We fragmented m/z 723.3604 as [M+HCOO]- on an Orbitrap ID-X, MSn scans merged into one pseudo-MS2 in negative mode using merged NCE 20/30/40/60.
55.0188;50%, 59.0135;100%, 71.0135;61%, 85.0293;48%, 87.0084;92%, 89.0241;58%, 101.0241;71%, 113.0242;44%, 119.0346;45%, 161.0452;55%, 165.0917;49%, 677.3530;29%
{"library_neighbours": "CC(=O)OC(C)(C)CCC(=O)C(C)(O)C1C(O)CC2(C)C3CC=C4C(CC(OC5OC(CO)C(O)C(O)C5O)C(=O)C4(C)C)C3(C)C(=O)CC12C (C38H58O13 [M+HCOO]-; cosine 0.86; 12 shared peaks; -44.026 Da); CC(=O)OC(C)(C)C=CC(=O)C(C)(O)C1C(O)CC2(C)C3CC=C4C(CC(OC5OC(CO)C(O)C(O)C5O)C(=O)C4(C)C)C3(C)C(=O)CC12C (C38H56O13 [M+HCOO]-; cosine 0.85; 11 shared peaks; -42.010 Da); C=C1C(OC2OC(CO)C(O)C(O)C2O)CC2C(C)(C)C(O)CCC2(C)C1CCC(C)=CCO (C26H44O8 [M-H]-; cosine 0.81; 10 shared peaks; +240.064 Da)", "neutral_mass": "678.3615", "formula": "C36H54O12", "precursor_ion": "C37H55O14-", "fragments": "101.0241 C4H5O3-, 89.0241 C3H5O3-, 87.0084 C3H3O3-, 71.0135 C3H3O2-, 59.0135 C2H3O2-", "np_class": "Terpenoids; Triterpenoids", "smiles": "CC(C)(O)C=CC(=O)C(C)(O)C1C(O)CC2(C)C3CC=C4C(CC(OC5OC(CO)C(O)C(O)C5O)C(=O)C4(C)C)C3(C)C(=O)CC12C", "name": "arvenin III"}
